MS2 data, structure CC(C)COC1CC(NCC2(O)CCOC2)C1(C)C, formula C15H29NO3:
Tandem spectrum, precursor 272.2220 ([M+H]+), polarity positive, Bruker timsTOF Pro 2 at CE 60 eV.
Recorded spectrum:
+++, > 30 %	79.0545 [C6H7+] / 81.0701 [C6H9+]
++, 5–30 %	77.0393 [C6H5+] / 91.0543 [C7H7+] / 94.0650 [C6H8N+]
+, ≤ 5 %	65.0388 [C5H5+] / 68.0497 [C4H6N+] / 82.0656 [C5H8N+] / 80.0489 [C5H6N+]
CCS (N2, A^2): 167.6
